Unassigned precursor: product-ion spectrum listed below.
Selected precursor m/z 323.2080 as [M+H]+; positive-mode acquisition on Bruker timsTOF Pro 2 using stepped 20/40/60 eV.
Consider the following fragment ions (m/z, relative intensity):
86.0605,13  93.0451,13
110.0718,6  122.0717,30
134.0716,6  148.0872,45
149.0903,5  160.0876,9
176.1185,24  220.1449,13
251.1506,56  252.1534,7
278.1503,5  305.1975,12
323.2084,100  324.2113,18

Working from [M+H]+: M = 323.2080 - 1.0073 = 322.2007 Da.
There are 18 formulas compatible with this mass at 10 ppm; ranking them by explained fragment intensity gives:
C16H26N4O3 +0.7 ppm, 89%
C12H22N10O +9.1 ppm, 61%
C14H23FN8 -7.0 ppm, 51%
The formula C16H26N4O3 best accounts for the observed fragments, at +0.7 ppm and RDBE 6.
Explaining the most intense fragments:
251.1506 C12H19N4O2+, loss of C4H8O
220.1449 C12H18N3O+, loss of C4H9NO2
176.1185 C10H14N3+, loss of C6H13NO3
148.0872 C8H10N3+, loss of C8H17NO3
122.0717 C6H8N3+, loss of C10H19NO3
93.0451 C5H5N2+, loss of C11H22N2O3
86.0605 C4H8NO+, loss of C12H19N3O2
Hence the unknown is Cc1ccnc(N2CC(COCC(=O)N(C)C)OC(C)(C)C2)n1, corresponding to C16H26N4O3.
